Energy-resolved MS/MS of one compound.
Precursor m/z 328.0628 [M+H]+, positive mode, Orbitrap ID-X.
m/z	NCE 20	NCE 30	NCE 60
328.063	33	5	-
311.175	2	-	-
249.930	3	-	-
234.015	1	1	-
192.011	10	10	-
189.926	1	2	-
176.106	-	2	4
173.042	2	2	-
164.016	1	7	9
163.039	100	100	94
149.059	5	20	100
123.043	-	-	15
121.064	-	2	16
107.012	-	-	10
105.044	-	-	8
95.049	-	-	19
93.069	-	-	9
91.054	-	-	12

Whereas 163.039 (C9H7O3+) is the most intense fragment under gentle conditions, 149.059 (C9H9O2+) prevails under harsh ones.
What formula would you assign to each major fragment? 192.011 C9H6NO2S+, 163.039 C9H7O3+, 149.059 C9H9O2+, 123.043 C7H7O2+, 121.064 C8H9O+, 95.049 C6H7O+, 91.054 C7H7+
Neutral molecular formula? C17H13NO4S
In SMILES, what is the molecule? c12cc(C(=O)CSc3nc4ccccc4o3)ccc1OCCO2
